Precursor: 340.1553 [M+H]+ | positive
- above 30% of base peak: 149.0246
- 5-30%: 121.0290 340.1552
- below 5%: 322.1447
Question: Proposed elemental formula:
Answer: C20H21NO4
Question: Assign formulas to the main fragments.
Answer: 149.0246 C8H5O3+, 121.0290 C7H5O2+
Question: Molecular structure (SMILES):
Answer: O=C(c1ccc2c(c1)OCO2)N1CCC(c2ccccc2CO)CC1
Question: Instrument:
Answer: Bruker timsTOF Pro 2
Question: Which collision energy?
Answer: 20/40/60 eV combined
Question: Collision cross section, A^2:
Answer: 184.6
